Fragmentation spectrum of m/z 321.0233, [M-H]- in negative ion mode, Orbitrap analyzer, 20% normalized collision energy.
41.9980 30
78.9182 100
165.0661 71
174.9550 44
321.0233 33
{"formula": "C14H15BrN2O2", "smiles": "Cn1cccc1C(O)CNC(=O)c1ccccc1Br"}
